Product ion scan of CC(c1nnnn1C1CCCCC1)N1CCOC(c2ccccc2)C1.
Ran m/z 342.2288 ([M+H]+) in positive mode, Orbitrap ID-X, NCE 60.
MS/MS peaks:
strong (>30%): 70.0648 [C4H8N+] 91.0539 [C7H7+] 105.0696 [C8H9+] 117.0697 [C9H9+] 146.0963 [C10H12N+] 190.1228 [C12H16NO+]
medium (5-30%): 42.0337 [C2H4N+] 72.0441 [C3H6NO+] 117.0573 [C8H7N+] 118.0649 [C8H8N+] 129.0697 [C10H9+] 131.0728 [C9H9N+]
